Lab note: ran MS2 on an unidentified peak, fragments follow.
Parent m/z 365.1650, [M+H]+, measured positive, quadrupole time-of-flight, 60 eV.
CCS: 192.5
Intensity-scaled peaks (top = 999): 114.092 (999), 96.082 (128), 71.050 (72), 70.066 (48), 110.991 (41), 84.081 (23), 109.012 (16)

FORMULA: C17H24N4O3S
SMILES: CCCN(Cc1nnc(-c2cccs2)o1)C(=O)CN1CCC(O)CC1
NAME: 2-(4-hydroxypiperidin-1-yl)-N-propyl-N-{[5-(thiophen-2-yl)-1,3,4-oxadiazol-2-yl]methyl}acetamide
